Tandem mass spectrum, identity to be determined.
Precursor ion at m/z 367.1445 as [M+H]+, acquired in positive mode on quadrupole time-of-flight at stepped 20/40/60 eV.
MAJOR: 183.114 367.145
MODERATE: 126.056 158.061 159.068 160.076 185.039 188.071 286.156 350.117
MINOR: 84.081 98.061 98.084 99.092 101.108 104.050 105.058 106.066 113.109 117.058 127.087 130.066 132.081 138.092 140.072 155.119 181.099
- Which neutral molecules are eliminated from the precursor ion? H3N (ammonia) to 350.117
- Proposed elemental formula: C16H22N4O4S
- Molecular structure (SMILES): CC1CNCCN1C(=O)C1CC(=O)N(c2cccc(S(N)(=O)=O)c2)C1
